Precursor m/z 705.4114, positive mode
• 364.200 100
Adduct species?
[2M+Na]+
Predicted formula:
C20H27N3O2
Which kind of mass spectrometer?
Bruker timsTOF Pro 2
Which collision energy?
40 eV
Collision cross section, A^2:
261.1
